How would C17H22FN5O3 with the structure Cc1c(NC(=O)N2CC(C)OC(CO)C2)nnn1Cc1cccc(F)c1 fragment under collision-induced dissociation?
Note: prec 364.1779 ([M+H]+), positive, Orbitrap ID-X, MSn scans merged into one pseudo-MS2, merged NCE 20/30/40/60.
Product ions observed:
strong (>30%): 207.104 [C10H12FN4+] 132.102 [C6H14NO2+] 109.045 [C7H6F+]
medium (5-30%): 364.178 [C17H23FN5O3+] 233.084 [C11H10FN4O+] 205.077 158.081 [C7H12NO3+] 83.029 70.065 [C4H8N+] 57.013
